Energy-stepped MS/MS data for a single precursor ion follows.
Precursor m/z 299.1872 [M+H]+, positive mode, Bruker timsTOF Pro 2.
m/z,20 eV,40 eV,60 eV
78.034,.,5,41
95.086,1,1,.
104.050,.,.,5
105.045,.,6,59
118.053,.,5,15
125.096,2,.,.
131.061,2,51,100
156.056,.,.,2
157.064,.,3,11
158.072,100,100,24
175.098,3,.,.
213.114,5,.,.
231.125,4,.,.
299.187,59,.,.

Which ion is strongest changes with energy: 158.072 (C9H8N3+) at the low end, 131.061 (C8H7N2+) at the high end.
Exercise: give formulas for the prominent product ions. 158.072 C9H8N3+; 131.061 C8H7N2+; 118.053 C7H6N2+; 105.045 C6H5N2+; 78.034 C5H4N+. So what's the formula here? C17H22N4O. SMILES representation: c1ccc(-n2nccc2CNC2CCOC3(CCC3)C2)nc1.
